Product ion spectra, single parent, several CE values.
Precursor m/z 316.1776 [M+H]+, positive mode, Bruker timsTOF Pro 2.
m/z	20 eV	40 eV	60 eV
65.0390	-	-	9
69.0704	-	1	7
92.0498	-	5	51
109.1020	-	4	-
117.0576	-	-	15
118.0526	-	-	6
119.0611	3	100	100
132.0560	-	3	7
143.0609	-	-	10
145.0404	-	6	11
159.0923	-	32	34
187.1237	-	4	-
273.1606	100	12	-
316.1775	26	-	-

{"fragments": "117.0576 C8H7N+, 92.0498 C6H6N+", "formula": "C16H21N5O2", "smiles": "C1CCCC1OC(CC)C(=O)Nc1ccc(-c2nnn[nH]2)cc1"}
